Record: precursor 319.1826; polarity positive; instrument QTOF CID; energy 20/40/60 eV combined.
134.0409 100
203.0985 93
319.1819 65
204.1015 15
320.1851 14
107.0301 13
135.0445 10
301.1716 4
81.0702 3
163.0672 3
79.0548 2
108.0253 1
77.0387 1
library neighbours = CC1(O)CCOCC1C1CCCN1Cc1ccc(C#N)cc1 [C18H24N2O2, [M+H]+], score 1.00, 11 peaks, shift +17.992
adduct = [M+H]+
formula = C18H23FN2O2
neutral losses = H2O (water) to 301.1716
groups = alcohol, tertiary amine, nitrile, benzene ring, pyrrolidine, aryl fluoride
name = 2-fluoro-4-{[2-(4-hydroxy-4-methyloxan-3-yl)pyrrolidin-1-yl]methyl}benzonitrile
smiles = CC1(O)CCOCC1C1CCCN1Cc1ccc(C#N)c(F)c1
